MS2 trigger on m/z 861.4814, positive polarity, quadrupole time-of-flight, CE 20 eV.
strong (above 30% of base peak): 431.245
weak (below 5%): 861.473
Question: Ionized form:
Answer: [2M+H]+
Question: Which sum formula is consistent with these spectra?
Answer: C26H30N4O2
Question: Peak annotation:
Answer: 431.245 C26H31N4O2+
Question: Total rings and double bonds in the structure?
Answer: 14
